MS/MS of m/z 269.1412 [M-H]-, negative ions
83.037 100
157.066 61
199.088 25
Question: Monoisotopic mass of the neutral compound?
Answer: 270.1481
Question: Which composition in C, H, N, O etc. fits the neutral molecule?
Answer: C15H18N4O
Question: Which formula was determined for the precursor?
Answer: C15H17N4O-
Question: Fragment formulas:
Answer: 157.066 C11H9O-; 83.037 C2H3N4-
Question: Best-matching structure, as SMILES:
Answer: CCn1cnnc1NC(=O)Cc1ccc2c(c1)CCC2
Question: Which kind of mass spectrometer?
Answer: Bruker timsTOF Pro 2
Question: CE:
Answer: 40 eV
